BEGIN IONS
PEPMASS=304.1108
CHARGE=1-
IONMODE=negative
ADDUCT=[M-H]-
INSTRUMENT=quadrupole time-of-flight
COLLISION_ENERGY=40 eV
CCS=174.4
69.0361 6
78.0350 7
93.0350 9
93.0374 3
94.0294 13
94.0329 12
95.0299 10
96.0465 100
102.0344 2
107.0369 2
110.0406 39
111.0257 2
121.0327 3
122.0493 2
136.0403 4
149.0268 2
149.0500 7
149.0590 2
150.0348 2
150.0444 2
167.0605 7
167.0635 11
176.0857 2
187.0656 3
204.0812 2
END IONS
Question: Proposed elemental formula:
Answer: C15H16FN3O3
Question: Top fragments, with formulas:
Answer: 167.0635 C8H8FN2O-; 136.0403 C7H6NO2-; 110.0406 C6H5FN-; 95.0299 C6H4F-; 94.0294 C5H4NO-; 93.0350 C6H5O-; 78.0350 C5H4N-; 69.0361 C4H5O-
Question: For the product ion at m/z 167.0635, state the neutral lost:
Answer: C7H7NO2
Question: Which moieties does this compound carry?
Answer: amide, imide, aniline nitrogen, urea, benzene ring, furan, aryl fluoride
Question: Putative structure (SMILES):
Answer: CNC(=O)NC(=O)CN(Cc1ccco1)c1cccc(F)c1
Question: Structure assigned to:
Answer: 1-{2-[(3-fluorophenyl)[(furan-2-yl)methyl]amino]acetyl}-3-methylurea
